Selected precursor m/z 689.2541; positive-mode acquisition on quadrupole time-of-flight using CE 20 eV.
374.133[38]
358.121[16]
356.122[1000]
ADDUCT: [2M+Na]+
NEUTRAL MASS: 333.1323
FORMULA: C14H21F2N3O2S
